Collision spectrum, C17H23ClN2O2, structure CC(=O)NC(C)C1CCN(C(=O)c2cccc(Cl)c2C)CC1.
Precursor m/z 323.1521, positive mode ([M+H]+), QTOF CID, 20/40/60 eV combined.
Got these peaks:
323.1529/33, 264.1149/2, 153.0108/100, 125.0157/73,
112.1125/21, 99.0001/5, 89.0389/13
CCS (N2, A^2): 174.0
